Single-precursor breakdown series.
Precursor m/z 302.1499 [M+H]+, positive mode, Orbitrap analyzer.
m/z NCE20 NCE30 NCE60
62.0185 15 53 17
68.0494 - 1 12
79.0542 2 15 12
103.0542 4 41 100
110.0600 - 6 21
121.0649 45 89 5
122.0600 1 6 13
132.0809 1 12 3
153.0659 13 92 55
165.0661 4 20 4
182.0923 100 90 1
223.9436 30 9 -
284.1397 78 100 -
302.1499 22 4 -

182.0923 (C8H12N3O2+) is most intense at low collision energy but is overtaken by 103.0542 (C8H7+) at high collision energy.
{"fragments": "284.1397 C16H18N3O2+, 182.0923 C8H12N3O2+, 165.0661 C8H9N2O2+, 153.0659 C7H9N2O2+, 132.0809 C9H10N+, 121.0649 C8H9O+, 110.0600 C6H8NO+, 103.0542 C8H7+", "formula": "C16H19N3O3", "smiles": "O=c1cc(C2CCN(CC(O)c3ccccc3)C2)[nH]c(=O)[nH]1"}
